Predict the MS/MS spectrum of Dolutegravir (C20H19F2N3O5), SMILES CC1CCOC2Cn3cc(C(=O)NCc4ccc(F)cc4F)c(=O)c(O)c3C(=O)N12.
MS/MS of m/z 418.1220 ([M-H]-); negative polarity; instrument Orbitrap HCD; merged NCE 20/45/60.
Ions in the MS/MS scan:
<peaks>
(41.9981, 7) CNO-
(110.0242, 10) C5H4NO2-
(126.0191, 3)
(135.0195, 3) C6H3N2O2-
(136.0034, 5) C6H2NO3-
(148.0272, 6) C7H4N2O2-
(149.0351, 7) C7H5N2O2-
(176.0221, 21) C8H4N2O3-
(177.0299, 56) C8H5N2O3-
(179.0454, 4) C8H7N2O3-
(202.0255, 2) C9H4N3O3-
(249.0870, 10) C12H13N2O4-
(274.0822, 3) C13H12N3O4-
(277.0422, 6)
(279.0577, 8)
(305.0369, 10)
(317.0609, 4)
(345.0554, 5)
(346.0634, 19)
(418.1204, 100) C20H18F2N3O5-
</peaks>
